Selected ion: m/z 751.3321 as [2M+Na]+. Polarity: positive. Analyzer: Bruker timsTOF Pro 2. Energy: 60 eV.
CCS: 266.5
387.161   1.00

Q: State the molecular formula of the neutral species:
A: C18H22F2N4O2
Q: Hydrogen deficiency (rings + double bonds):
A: 9
